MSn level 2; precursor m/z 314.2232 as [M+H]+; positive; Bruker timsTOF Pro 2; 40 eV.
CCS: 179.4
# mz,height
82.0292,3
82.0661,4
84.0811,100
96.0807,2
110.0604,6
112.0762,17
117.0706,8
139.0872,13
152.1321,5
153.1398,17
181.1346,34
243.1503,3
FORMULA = C19H27N3O
DIAGNOSTIC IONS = 84.0811 = tetrahydropyridinium (piperidine type)
SMILES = O=C(NC1CC1c1ccccc1)N1CCCC(N2CCCC2)C1
